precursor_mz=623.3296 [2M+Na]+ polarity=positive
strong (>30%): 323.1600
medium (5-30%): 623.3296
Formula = C15H20N6O
Precursor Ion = C30H40N12NaO2+
Rdbe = 9
Instrument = Bruker timsTOF Pro 2
Collision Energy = 20 eV
Ccs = 254.3
